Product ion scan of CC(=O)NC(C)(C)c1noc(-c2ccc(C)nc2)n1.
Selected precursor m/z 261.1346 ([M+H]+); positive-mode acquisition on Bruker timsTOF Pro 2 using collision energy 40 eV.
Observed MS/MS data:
65.039 3
92.050 98 C6H6N+
93.058 10 C6H7N+
119.061 8
120.045 100
162.067 21 C8H8N3O+
202.099 9 C11H12N3O+
Ion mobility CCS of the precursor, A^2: 160.7
